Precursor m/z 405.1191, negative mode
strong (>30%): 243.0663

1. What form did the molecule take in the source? [M-H]-
2. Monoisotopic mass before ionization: 406.1264
3. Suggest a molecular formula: C20H22O9
4. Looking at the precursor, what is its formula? C20H21O9-
5. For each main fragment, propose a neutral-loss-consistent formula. 243.0663 C14H11O4-
6. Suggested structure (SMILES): OCC1OC(Oc2c(O)cc(O)cc2C=Cc2ccc(O)cc2)C(O)C(O)C1O
7. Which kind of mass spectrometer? Orbitrap ID-X
8. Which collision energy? 30% (normalized)
